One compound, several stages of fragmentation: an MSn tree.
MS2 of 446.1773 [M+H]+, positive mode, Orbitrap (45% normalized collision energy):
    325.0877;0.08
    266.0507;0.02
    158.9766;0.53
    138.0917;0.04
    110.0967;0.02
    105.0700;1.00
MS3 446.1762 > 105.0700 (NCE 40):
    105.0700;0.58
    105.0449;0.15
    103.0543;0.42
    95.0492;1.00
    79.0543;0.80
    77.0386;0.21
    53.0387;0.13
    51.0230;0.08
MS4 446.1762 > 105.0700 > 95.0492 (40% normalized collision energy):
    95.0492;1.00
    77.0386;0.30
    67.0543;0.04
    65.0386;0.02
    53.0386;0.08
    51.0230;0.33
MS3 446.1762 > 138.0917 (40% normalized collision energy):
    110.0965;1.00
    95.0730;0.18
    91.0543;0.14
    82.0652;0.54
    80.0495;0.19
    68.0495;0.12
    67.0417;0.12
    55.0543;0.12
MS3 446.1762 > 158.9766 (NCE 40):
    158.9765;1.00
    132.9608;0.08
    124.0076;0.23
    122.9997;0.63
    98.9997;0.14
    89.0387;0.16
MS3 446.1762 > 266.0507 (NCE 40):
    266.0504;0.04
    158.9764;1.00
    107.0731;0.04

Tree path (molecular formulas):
C24H30Cl2N3O+ -(C16H21Cl2N3O)-> C8H9+
C24H30Cl2N3O+ -(C16H18Cl2N2)-> C8H12NO+
C24H30Cl2N3O+ -(C17H25N3O)-> C7H5Cl2+
C24H30Cl2N3O+ -(C10H16N2O)-> C14H14Cl2N+
Molecular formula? C24H29Cl2N3O
State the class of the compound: Organoheterocyclic compounds > Azaspirodecane derivatives
Report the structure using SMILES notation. Cc1ccc(CNC(=O)N2CCCC3(CCN(Cc4ccc(Cl)c(Cl)c4)C3)C2)cc1
